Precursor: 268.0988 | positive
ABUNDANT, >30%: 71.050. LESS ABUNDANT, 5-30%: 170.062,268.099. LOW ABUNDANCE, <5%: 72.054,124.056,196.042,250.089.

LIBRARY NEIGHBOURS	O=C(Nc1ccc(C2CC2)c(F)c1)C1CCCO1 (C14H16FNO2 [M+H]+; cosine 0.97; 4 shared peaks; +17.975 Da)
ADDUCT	[M+H]+
FORMULA	C13H14FNO4
RDBE	7
SMILES	N(C(=O)C1CCCO1)c1ccc(CC(=O)O)c(F)c1
INSTRUMENT	Bruker timsTOF Pro 2
COLLISION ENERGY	20 eV
CCS	162.8
